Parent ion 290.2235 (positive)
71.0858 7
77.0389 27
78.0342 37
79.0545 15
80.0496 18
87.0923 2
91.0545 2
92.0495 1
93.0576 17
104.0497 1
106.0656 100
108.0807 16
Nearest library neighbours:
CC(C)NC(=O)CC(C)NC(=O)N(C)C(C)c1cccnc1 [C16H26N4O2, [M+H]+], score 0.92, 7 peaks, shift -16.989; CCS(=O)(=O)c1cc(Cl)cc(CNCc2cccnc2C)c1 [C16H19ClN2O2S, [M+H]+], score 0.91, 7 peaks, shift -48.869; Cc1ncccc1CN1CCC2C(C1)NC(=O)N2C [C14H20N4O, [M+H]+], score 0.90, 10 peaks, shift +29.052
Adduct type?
[M+H]+
Formula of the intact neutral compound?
C17H27N3O
Which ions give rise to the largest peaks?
106.0656 C7H8N+, 78.0342 C5H4N+, 77.0389 C6H5+
Anyone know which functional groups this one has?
amide, tertiary amine, pyridine, piperazine
Name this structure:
2,2-dimethyl-1-{4-[1-(pyridin-3-yl)ethyl]piperazin-1-yl}butan-1-one
What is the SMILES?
CCC(C)(C)C(=O)N1CCN(C(C)c2cccnc2)CC1
MS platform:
Bruker timsTOF Pro 2
Energy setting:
60 eV
CCS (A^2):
175.1
